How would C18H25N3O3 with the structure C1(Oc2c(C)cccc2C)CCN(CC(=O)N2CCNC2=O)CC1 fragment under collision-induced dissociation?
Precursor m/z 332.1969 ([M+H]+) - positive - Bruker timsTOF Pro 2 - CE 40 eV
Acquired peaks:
strong (>30%): 96.081 [C6H10N+] 98.097 [C6H12N+] 99.056 [C4H7N2O+] 124.076 [C7H10NO+] 127.051 [C5H7N2O2+]
medium (5-30%): 84.081 [C5H10N+] 210.124 [C10H16N3O2+] 218.155 [C14H20NO+]
Collision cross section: 184.4
